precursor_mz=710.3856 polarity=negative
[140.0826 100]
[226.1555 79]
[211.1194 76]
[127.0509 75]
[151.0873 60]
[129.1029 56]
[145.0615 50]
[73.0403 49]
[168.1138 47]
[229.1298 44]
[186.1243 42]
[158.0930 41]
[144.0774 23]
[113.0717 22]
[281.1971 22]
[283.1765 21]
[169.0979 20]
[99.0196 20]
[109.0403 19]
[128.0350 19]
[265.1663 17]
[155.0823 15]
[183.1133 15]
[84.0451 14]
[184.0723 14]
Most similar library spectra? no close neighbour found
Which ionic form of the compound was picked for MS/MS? [M-H]-
Q: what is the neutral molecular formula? C31H53N9O10
Name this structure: Gplgiagq
Elucidated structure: CCC(C)C(NC(=O)CNC(=O)C(CC(C)C)NC(=O)C1CCCN1C(=O)CN)C(=O)NC(C)C(=O)NCC(=O)NC(CCC(N)=O)C(=O)O
Instrument: Orbitrap ID-X
Energy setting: 60% (normalized)
